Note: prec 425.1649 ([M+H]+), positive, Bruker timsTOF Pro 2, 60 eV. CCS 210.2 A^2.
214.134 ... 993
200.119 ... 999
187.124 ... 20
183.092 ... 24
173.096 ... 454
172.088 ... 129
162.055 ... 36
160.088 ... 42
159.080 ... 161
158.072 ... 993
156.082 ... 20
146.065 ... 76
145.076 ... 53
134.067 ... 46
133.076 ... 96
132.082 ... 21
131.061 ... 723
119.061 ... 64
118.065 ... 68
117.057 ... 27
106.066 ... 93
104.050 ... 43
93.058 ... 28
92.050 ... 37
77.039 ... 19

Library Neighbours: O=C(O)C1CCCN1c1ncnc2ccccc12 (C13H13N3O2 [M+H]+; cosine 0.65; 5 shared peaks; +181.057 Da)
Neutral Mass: 424.1569
Formula: C22H24N4O3S
Smiles: CC(C)(C)c1cc(NS(=O)(=O)c2ccc3c(c2)CCC(=O)N3)n(-c2ccccc2)n1
